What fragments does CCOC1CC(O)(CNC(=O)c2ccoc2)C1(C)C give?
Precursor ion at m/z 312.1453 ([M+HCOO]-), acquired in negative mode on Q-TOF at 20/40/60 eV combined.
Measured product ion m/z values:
266.141(100%), 220.097(88%), 154.086(3%), 152.073(3%), 151.027(25%), 150.020(6%), 123.032(9%), 122.023(2%).
CCS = 174.9
